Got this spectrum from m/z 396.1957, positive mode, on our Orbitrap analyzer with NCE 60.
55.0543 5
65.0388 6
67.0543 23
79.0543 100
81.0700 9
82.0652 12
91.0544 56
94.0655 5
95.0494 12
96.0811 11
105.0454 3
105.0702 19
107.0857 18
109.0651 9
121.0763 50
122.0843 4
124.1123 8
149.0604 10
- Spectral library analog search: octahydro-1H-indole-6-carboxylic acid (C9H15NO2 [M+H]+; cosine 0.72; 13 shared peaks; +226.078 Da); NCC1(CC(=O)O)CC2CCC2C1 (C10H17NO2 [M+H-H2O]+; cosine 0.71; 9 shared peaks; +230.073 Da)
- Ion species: [M+H]+
- Candidate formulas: C19H26F5NO2 (+0.1 ppm), C19H29N3O4S (+1.4 ppm), C17H31FNO6P (+2.8 ppm), C18H34ClNO4S (-3.2 ppm), C16H27F2N3O6 (+4.1 ppm); 37 CHNOPSFCl formulas within 5 ppm
- What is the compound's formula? C19H29N3O4S
- Output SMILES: C1(NC(=O)Nc2ccc(NS(=O)(=O)CC)c(C)c2)C(C)C(OC)C12CCC2
